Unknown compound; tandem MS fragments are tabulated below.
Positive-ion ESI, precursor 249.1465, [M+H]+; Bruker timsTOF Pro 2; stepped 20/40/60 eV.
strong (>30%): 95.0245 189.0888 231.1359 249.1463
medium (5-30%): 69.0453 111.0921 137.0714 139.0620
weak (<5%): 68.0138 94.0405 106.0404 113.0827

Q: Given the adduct [M+H]+, what is the neutral mass? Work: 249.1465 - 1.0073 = 248.1392 Da.
With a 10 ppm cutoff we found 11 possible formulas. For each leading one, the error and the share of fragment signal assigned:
C13H19F3O +1.7 ppm, 45%
C11H16N6O +2.7 ppm, 100%
C11H24N2S2 +4.6 ppm, 16%
No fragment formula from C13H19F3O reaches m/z 95.0245, yet C11H16N6O explains it as C4H3N2O+.
Result: C11H16N6O explains the most MS/MS signal at +2.7 ppm, RDBE 7.
Assign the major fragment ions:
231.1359 C11H15N6+, loss of water (H2O)
189.0888 C8H9N6+, loss of C3H8O
139.0620 C5H7N4O+, loss of C6H10N2
137.0714 C7H9N2O+, loss of C4H8N4
111.0921 C6H11N2+, loss of C5H6N4O
95.0245 C4H3N2O+, loss of C7H14N4
69.0453 C3H5N2+, loss of C8H12N4O
So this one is N-(1,5-dimethyl-1H-1,2,4-triazol-3-yl)-1-propyl-1H-pyrazole-4-carboxamide, C11H16N6O, with SMILES CCCn1cc(C(=O)Nc2nc(C)n(C)n2)cn1.
